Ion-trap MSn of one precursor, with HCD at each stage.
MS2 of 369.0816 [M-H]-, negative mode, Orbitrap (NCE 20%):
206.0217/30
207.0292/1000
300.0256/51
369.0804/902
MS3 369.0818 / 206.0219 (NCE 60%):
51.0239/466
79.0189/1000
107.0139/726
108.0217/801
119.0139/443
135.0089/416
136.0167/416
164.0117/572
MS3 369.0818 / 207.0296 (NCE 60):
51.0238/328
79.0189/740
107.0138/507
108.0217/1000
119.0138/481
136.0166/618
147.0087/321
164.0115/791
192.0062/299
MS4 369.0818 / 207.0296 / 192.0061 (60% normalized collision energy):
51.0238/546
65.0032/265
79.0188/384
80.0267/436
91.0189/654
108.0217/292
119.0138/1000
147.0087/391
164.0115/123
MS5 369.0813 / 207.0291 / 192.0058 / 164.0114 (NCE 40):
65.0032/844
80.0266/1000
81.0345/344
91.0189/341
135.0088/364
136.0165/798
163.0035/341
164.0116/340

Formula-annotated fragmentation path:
C16H17O10-, minus C6H11O5 gives C10H6O5-
C16H17O10-, minus C6H10O5 gives C10H7O5-, minus CH3 gives C9H4O5-, minus CO gives C8H4O4-
What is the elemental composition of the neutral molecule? C16H18O10
NP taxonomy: Shikimates and Phenylpropanoids / Coumarins
Name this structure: Fraxin
Output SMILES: COc1cc2ccc(=O)oc2c(OC2OC(CO)C(O)C(O)C2O)c1O
Detected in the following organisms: Fraxinus ornus, Fraxinus longicuspis, Fraxinus excelsior, Parthenocissus tricuspidata and others
